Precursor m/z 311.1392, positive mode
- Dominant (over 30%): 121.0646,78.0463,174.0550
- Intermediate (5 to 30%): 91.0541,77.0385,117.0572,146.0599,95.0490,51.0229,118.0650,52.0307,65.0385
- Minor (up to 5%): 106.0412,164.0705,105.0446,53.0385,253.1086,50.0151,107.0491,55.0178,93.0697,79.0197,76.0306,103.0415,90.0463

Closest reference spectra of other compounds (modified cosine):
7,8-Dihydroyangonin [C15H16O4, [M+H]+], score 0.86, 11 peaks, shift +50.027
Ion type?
[M+H]+
Monoisotopic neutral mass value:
310.1317
Molecular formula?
C18H18N2O3
Peak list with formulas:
174.0550 C10H8NO2+, 121.0646 C8H9O+, 78.0463 C6H6+
Which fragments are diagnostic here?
121.0646 = methoxybenzyl; 91.0541 = benzyl/tropylium; 77.0385 = phenyl
Compound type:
Indoles and derivatives
Which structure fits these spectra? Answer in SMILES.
COc1ccc(CNC(=O)c2ccc3c(c2)CC(=O)N3C)cc1
Best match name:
N-[(4-METHOXYPHENYL)METHYL]-1-METHYL-2-OXO-2,3-DIHYDRO-1H-INDOLE-5-CARBOXAMIDE
Instrument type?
Orbitrap ID-X, MSn scans merged into one pseudo-MS2
CE:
merged NCE 20/30/40/60
